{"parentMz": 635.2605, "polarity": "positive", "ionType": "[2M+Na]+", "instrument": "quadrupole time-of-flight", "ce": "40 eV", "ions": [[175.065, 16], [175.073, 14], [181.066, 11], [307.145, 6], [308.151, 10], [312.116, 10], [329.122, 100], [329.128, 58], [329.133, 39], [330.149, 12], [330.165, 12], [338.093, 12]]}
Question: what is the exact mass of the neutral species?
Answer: 306.1368
Question: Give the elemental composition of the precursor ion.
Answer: C38H36N4NaO4+
Question: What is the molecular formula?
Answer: C19H18N2O2
Question: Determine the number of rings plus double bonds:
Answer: 12
Question: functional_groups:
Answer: amide; alcohol; benzene ring; indole
Question: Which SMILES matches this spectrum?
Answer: O=C(c1cccc2cc[nH]c12)N1CCc2ccccc2C1CO
